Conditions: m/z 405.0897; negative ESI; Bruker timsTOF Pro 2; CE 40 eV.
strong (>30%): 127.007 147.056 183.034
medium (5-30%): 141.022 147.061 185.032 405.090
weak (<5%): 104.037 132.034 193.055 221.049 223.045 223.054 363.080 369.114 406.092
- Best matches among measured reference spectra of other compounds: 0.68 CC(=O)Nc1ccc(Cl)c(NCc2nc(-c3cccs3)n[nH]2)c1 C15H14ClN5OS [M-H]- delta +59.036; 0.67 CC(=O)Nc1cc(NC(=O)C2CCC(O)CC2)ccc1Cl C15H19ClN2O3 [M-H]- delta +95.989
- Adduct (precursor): [M-H]-
- Neutral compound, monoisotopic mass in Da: 406.0963
- MolecularFormula: C19H20Cl2N4O2
- Candidate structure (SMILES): CC(=O)Nc1cc(NC(=O)C2CCN(c3ccc(Cl)cn3)CC2)ccc1Cl
- Best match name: N-(4-chloro-3-acetamidophenyl)-1-(5-chloropyridin-2-yl)piperidine-4-carboxamide
